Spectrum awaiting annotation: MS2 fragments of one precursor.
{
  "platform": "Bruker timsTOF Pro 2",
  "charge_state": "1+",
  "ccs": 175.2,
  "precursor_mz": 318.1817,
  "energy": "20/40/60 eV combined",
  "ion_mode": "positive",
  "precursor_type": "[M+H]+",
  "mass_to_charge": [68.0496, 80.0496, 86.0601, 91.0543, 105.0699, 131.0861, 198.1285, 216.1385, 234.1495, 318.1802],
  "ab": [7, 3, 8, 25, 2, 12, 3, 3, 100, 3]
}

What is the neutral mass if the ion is [M+H]+? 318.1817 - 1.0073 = 317.1744 Da.
Accurate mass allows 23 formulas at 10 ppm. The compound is C17H23N3O3 (+1.5 ppm, 8 rings plus double bonds).
Peak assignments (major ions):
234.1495 C14H20NO2+, loss of C3H4N2O
216.1385 C14H18NO+, loss of C3H6N2O2
198.1285 C14H16N+, loss of C3H8N2O3
131.0861 C10H11+, loss of C7H13N3O3
91.0543 C7H7+, loss of C10H17N3O3; benzyl/tropylium
86.0601 C4H8NO+, loss of C13H16N2O2
68.0496 C4H6N+, loss of C13H18N2O3
Formula C17H23N3O3 - structure OC1CC(c2nc(C)no2)N(CC(O)CCc2ccccc2)C1.
